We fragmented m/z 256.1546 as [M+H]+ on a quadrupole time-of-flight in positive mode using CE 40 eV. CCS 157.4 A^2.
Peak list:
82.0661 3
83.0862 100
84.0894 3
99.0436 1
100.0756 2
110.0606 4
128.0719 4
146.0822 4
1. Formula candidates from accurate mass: C13H21NO4 (+1.0 ppm), C11H23F2NOS (+1.9 ppm), C14H17N5 (-4.2 ppm), C8H22ClN5O2 (+4.4 ppm), C7H22N5O3P (+5.1 ppm); 8 CHNOPSFCl formulas within 10 ppm
2. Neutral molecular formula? C13H21NO4
3. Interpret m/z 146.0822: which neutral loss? C7H10O
4. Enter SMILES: C1CC(O)(C(=O)O)CCN1C(=O)C1(C)CCCC1
